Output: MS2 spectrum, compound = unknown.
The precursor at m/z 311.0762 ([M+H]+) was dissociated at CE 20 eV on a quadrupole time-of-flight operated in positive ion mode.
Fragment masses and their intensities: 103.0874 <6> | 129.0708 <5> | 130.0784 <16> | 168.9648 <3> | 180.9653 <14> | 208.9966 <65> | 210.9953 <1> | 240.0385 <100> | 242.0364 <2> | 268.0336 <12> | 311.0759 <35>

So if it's [M+H]+, the molecule itself is 311.0762 - 1.0073 = 310.0689 Da.
Allowing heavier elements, C14H19BrN2O fits at +2.7 ppm (RDBE 6).
Product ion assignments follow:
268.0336 C12H15BrNO+, loss of C2H5N
240.0385 C11H15BrN+, loss of C3H5NO
208.9966 C10H10Br+, loss of C4H10N2O
180.9653 C8H6Br+, loss of C6H14N2O
168.9648 C7H6Br+, loss of C7H14N2O
130.0784 C10H10+, loss of C4H10BrN2O
129.0708 C10H9+, loss of C4H11BrN2O
103.0874 C4H11N2O+, loss of C10H9Br
The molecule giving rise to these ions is CC(N)C(=O)N(C)CC1(c2ccc(Br)cc2)CC1 (C14H19BrN2O).
Stereochemical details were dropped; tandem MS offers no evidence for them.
